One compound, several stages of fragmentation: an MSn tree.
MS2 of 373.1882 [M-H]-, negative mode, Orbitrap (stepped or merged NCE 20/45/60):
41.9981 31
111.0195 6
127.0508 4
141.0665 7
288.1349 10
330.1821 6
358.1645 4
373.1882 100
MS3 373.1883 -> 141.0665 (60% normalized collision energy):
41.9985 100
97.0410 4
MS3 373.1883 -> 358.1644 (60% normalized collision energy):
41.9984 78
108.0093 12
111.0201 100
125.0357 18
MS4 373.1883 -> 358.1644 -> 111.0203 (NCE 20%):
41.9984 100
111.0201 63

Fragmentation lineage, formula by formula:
C19H25N4O4- -(C13H16N2O2)-> C6H9N2O2-
C19H25N4O4- -(CH3)-> C18H22N4O4- -(C14H19N2O2)-> C4H3N2O2-
- Proposed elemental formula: C19H26N4O4
- Top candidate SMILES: c1cccc(N2CCC(NC(=O)CN3C(=O)NC(C)(C)C3=O)CC2)c1OC
